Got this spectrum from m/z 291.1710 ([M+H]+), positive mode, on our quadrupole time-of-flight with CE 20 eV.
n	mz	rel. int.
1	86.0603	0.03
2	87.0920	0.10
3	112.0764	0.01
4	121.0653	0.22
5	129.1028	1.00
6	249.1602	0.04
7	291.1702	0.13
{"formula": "C16H22N2O3", "precursor_ion": "C16H23N2O3+", "diagnostic_ions": "121.0653 = methoxybenzyl", "smiles": "COc1ccc(CCC(=O)N2CCN(C(C)=O)CC2)cc1"}
